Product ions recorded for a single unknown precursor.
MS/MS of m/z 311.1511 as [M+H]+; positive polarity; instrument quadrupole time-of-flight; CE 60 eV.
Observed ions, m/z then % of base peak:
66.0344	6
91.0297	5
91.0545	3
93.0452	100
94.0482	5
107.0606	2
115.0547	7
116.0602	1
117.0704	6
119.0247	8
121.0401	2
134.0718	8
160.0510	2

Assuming [M+H]+, subtracting the adduct gives 311.1511 - 1.0073 = 310.1438 Da for the neutral.
Taking C17H18N4O2 from the 32 candidates at 10 ppm (+2.7 ppm error, RDBE 11).
Given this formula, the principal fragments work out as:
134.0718 C7H8N3+, loss of C10H11NO2
119.0247 C6H3N2O+, loss of C11H16N2O
117.0704 C9H9+, loss of C8H10N4O2
115.0547 C9H7+, loss of C8H12N4O2
93.0452 C5H5N2+, loss of C12H14N2O2
91.0297 C5H3N2+, loss of C12H16N2O2
66.0344 C4H4N+, loss of C13H15N3O2
Answer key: 6-{[(2,3-dihydro-1H-inden-2-yl)carbamoyl]amino}-N-methylpyridine-2-carboxamide (C17H18N4O2); SMILES CNC(=O)c1cccc(NC(=O)NC2Cc3ccccc3C2)n1
